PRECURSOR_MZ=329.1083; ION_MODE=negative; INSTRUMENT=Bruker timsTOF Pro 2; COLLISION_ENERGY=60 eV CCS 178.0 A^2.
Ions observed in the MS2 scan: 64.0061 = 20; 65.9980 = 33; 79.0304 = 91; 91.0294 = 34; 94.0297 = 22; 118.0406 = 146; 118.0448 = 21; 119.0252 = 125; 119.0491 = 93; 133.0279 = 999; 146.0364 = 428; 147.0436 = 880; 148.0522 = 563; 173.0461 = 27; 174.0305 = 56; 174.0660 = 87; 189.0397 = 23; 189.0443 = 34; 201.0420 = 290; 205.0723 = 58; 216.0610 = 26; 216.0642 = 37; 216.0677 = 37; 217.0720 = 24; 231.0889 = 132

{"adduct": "[M-H]-", "neutral_mass": "330.1150", "formula": "C16H18N4O2S", "rdbe": "10", "groups": "amide, phenol, pyridine, thiophene, pyrazole", "smiles": "CC(Cc1cccs1)N(C)C(=O)c1cnc2c(cnn2C)c1O", "name": "4-hydroxy-N,1-dimethyl-N-[1-(thiophen-2-yl)propan-2-yl]-1H-pyrazolo[3,4-b]pyridine-5-carboxamide"}
